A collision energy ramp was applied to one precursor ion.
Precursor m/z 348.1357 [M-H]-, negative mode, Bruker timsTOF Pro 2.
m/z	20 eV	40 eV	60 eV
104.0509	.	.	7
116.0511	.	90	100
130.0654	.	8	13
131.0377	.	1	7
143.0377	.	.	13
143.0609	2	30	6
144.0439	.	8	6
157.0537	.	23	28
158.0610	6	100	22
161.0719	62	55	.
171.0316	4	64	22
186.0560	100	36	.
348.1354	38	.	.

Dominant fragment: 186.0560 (C11H8NO2-) at low energy, 116.0511 (C8H6N-) at high energy.
{"fragments": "186.0560 C11H8NO2-, 171.0316 C10H5NO2-, 161.0719 C9H9N2O-, 158.0610 C10H8NO-, 157.0537 C10H7NO-, 143.0609 C9H7N2-, 143.0377 C9H5NO-, 130.0654 C9H8N-", "formula": "C20H19N3O3", "smiles": "COc1cccc2[nH]cc(CC(=O)N3c4ccccc4CC3C(N)=O)c12"}
